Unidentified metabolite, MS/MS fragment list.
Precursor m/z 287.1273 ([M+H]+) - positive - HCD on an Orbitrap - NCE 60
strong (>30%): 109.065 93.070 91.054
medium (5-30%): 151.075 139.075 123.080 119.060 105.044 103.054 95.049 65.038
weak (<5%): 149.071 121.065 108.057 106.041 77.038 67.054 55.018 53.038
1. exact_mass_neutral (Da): 286.1205
2. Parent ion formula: C17H19O4+
3. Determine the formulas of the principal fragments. 151.075 C9H11O2+, 109.065 C7H9O+, 95.049 C6H7O+, 93.070 C7H9+, 91.054 C7H7+
4. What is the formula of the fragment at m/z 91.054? C7H7+
5. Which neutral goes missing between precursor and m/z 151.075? C8H8O2
6. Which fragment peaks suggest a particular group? 91.054 = benzyl/tropylium; 77.038 = phenyl
7. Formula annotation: C17H18O4
8. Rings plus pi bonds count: 9
9. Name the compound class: Phenylpropanoids and polyketides / Linear 1,3-diarylpropanoids
10. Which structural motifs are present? ketone, phenol, methoxy, benzene ring
11. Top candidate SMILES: COc1cccc(OC)c1CCC(=O)c1ccc(O)cc1
12. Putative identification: Cochinchinenin A
